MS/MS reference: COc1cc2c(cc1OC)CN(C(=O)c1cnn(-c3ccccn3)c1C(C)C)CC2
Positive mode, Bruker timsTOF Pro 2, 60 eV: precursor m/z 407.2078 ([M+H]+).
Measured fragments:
# STRONG (over 30%)
78.034, 143.074, 169.077, 171.079, 186.103, 198.067, 214.098
# MEDIUM (5 to 30%)
145.076, 159.092, 170.073, 199.074
